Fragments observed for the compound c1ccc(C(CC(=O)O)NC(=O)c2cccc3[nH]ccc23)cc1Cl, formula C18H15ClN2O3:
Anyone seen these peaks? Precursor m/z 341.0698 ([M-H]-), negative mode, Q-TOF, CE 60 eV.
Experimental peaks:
Product m/z	intensity
116.0511	1.00
115.0425	0.28
141.0441	0.09
159.0572	0.05
169.0404	0.05
114.0357	0.05
141.0479	0.04
CCS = 187.2
